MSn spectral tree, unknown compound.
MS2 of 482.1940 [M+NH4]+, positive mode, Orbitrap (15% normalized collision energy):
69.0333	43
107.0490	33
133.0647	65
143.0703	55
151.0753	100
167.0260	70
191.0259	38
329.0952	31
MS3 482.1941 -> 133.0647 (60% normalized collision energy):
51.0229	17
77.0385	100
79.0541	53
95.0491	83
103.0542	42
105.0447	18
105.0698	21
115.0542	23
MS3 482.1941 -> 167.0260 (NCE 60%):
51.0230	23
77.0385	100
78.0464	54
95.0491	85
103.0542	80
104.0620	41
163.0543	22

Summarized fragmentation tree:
C24H33ClNO7+ -(C15H24ClNO6)-> C9H9O+
C24H33ClNO7+ -(C15H25NO6)-> C9H8ClO+
Identify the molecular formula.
C24H29ClO7
Identify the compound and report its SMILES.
OCC1OC(c2ccc(Cl)c(Cc3ccc(OCCOC4CC4)cc3)c2)C(O)C(O)C1O
What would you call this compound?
Bexagliflozin
